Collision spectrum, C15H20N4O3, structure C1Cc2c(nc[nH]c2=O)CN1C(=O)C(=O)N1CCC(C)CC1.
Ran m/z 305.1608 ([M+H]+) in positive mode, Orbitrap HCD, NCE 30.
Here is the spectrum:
- 55.0540 | 124
- 83.0851 | 112
- 95.0601 | 76
- 126.0910 | 744
- 164.0684 | 58
- 166.0837 | 999
- 178.0612 | 71
- 305.1599 | 152
